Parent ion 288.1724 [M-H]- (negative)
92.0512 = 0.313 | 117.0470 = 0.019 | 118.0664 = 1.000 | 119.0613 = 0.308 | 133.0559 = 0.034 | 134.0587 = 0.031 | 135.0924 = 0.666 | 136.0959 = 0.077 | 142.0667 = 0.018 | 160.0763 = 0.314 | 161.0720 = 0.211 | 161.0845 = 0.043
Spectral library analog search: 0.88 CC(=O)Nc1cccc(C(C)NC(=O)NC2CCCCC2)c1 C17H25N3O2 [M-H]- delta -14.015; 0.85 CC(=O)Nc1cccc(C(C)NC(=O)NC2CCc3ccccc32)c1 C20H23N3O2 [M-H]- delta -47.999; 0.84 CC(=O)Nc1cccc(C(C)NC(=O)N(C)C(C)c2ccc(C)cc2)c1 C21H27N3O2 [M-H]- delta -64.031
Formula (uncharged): C16H23N3O2
Molecular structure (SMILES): O=C(C)Nc1cccc(C(C)NC(=O)NCC2CCC2)c1
Instrument: Bruker timsTOF Pro 2
CE: 60 eV
CCS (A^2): 171.5
